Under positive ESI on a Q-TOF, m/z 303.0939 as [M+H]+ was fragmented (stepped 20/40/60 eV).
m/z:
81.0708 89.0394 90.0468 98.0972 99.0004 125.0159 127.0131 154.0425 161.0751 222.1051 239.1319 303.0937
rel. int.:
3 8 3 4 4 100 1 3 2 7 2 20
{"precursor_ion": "C13H20ClN2O2S+", "formula": "C13H19ClN2O2S", "rdbe": "5", "smiles": "NCC1CCCC1NS(=O)(=O)Cc1ccccc1Cl"}
